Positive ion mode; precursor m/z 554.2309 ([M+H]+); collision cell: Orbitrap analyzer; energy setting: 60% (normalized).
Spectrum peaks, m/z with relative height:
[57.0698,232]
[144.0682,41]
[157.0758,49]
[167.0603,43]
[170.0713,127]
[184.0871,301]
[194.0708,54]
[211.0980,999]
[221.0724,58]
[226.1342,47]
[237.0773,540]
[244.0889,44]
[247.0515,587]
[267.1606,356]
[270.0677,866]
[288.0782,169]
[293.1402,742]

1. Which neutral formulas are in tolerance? C30H28FN7O3 (-0.3 ppm), C16H35Cl2F6N9O (-1.7 ppm), C21H36FN5O9S (+3.3 ppm); 201 CHNOPSFCl formulas within 5 ppm
2. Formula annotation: C30H28FN7O3
3. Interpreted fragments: 293.1402 C17H17N4O+; 270.0677 C14H9FN3O2+; 267.1606 C16H19N4+; 237.0773 C13H9N4O+; 211.0980 C12H11N4+
4. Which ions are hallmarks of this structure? 57.0698 = butyl cation
5. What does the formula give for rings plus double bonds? 20
6. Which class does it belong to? Ethers
7. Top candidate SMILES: CNC(=O)c1cc(Oc2ccc(NC(=O)Nc3cc(C(C)(C)C)nn3-c3ccc4ncccc4c3)c(F)c2)ccn1
8. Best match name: Rebastinib
